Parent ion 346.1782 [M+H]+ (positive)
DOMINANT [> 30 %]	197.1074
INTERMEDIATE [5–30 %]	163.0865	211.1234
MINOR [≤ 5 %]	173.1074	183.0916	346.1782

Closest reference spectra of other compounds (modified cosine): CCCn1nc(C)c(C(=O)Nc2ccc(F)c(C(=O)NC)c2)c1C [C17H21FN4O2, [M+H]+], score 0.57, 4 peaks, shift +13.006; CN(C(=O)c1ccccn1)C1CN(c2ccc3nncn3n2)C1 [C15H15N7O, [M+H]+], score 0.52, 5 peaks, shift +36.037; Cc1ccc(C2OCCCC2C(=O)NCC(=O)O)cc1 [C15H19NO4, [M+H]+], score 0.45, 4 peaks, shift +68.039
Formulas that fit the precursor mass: C13H29FNO6P (-2.1 ppm), C19H19N7 (+2.1 ppm), C18H29ClFNS (+4.6 ppm); 25 CHNOPSFCl formulas within 5 ppm
Which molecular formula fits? C19H19N7
Top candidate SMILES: Cc1cc(N(C)C2CN(c3ccc4nncn4n3)C2)c2ccccc2n1
Instrument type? Orbitrap ID-X
Energy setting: NCE 60%
